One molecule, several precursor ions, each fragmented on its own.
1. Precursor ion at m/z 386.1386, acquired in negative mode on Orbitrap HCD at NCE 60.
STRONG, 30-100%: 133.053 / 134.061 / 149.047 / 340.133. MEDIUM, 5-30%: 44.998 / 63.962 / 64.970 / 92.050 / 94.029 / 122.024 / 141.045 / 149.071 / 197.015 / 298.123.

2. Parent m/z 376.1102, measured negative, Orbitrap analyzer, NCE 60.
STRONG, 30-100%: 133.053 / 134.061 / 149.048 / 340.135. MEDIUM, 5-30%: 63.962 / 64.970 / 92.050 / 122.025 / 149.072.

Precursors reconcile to 341.1404 from 386.1386 as [M+HCOO]-; 341.1408 from 376.1102 as [M+Cl]-.
Q: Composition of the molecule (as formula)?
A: C15H23N3O4S
Q: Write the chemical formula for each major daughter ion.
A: from the [M+HCOO]- precursor, 340.133 C15H22N3O4S-, 134.061 C8H8NO-, 133.053 C8H7NO-, 92.050 C6H6N-, 63.962 O2S-
Q: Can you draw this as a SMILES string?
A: CC(=O)Nc1ccc(S(=O)(=O)NCCCN2CCOCC2)cc1
